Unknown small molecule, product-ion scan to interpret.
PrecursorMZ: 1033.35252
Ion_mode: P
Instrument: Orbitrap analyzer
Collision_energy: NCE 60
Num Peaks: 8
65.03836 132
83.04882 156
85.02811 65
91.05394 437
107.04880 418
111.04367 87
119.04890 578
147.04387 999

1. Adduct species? [M+H]+
2. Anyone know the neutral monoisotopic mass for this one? 1032.3475
3. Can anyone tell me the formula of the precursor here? C49H61O24+
4. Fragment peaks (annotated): 147.04387 C9H7O2+, 119.04890 C8H7O+, 111.04367 C6H7O2+, 107.04880 C7H7O+, 91.05394 C7H7+, 85.02811 C4H5O2+, 83.04882 C5H7O+, 65.03836 C5H5+
5. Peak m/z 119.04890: C8H7O+
6. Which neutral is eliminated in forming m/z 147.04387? C40H54O22
7. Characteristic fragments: 147.04387 = coumaroyl acylium; 107.04880 = hydroxybenzyl; 91.05394 = benzyl/tropylium
8. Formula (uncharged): C49H60O24
9. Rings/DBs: 20
10. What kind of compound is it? Phenylpropanoids and polyketides > Flavonoids > Flavonoid glycosides
11. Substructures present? ester, ketone, phenol, alcohol, glycoside, benzene ring
12. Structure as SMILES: CC(=O)OC1C(OC2C(C)OC(Oc3cc(O)c(C4OCC(O)C(O)C4OC4OC(C)C(O)C(O)C4O)c(O)c3C(=O)CCc3ccc(O)cc3)C(OC(=O)C=Cc3ccc(O)cc3)C2O)OC(C)C(O)C1O
